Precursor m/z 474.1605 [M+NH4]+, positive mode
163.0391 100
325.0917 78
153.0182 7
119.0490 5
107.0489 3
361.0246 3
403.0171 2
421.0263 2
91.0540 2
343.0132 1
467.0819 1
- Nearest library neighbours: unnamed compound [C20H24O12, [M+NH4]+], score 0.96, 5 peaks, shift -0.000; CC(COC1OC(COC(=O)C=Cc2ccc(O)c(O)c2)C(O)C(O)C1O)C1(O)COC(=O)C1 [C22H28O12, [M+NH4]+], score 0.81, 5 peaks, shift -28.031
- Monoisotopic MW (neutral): 456.1268
- Elemental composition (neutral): C20H24O12
- What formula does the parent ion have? C20H28NO12+
- What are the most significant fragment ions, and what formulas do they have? 325.0917 C15H17O8+; 163.0391 C9H7O3+; 153.0182 C7H5O4+; 119.0490 C8H7O+
- Compound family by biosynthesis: Shikimates and Phenylpropanoids > Coumarins
- Molecule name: apiosylskimmin
- Structural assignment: C1(O)C(O)C(COC2OCC(O)(CO)C2O)OC(Oc2ccc3ccc(=O)oc3c2)C1O
- Name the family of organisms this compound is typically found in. Apiaceae
- Which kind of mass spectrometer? Orbitrap ID-X
- Collision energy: NCE 15/20/60 merged
